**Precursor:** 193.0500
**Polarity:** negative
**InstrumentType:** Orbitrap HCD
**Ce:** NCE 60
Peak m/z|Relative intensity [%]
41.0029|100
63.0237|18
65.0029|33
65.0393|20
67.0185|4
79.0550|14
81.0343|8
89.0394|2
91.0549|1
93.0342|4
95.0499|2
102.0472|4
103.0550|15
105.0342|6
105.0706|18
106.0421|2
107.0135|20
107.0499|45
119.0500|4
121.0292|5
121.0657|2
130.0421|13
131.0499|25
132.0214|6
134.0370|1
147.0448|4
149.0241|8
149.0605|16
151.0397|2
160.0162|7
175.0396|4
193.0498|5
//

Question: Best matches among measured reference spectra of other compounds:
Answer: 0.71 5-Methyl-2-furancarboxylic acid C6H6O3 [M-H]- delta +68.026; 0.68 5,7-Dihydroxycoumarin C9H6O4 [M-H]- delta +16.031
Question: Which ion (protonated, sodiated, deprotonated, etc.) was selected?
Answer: [M-H]-
Question: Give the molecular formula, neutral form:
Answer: C10H10O4
Question: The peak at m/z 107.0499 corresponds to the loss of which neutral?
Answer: C3H2O3
Question: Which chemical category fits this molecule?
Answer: Benzoic acids and derivatives
Question: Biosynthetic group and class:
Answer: Shikimates and Phenylpropanoids / Coumarins / Isocoumarins
Question: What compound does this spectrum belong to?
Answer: 6-Hydroxymellein
Question: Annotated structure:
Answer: c12cc(O)cc(O)c1C(=O)OC(C)C2
Question: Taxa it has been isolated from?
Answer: Lachnum papyraceum, Aspergillus terreus
